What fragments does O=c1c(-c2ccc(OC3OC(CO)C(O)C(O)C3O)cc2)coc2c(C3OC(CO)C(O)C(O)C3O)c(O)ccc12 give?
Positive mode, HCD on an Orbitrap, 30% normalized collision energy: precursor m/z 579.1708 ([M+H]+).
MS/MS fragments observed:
mz 69.033 | ab 3 | ann C4H5O+
mz 85.028 | ab 17 | ann C4H5O2+
mz 97.028 | ab 2 | ann C5H5O2+
mz 127.038 | ab 5 | ann C6H7O3+
mz 267.065 | ab 4 | ann C16H11O4+
mz 279.065 | ab 3 | ann C17H11O4+
mz 297.076 | ab 81 | ann C17H13O5+
mz 321.076 | ab 18 | ann C19H13O5+
mz 327.086 | ab 5 | ann C18H15O6+
mz 335.091 | ab 4 | ann C20H15O5+
mz 339.086 | ab 4 | ann C19H15O6+
mz 351.086 | ab 34 | ann C20H15O6+
mz 363.086 | ab 15 | ann C21H15O6+
mz 381.097 | ab 44 | ann C21H17O7+
mz 399.107 | ab 100 | ann C21H19O8+
mz 417.118 | ab 85 | ann C21H21O9+
mz 441.119 | ab 3 | ann C23H21O9+
mz 459.128 | ab 17 | ann C23H23O10+
mz 561.159 | ab 9 | ann C27H29O13+
mz 579.170 | ab 25 | ann C27H31O14+
